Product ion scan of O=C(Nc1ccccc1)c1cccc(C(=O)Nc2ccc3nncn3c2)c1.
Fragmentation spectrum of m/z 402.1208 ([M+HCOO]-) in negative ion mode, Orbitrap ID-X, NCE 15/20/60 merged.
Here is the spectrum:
41.9981 = 0.030 "CNO-"; 91.0296 = 0.026; 116.0249 = 0.022 "C6H2N3-"; 132.0436 = 0.034 "C6H4N4-"; 133.0514 = 0.069 "C6H5N4-"; 159.0306 = 0.259 "C7H3N4O-"; 196.0761 = 0.037 "C13H10NO-"; 237.0775 = 0.031 "C13H9N4O-"; 356.1150 = 1.000 "C20H14N5O2-"
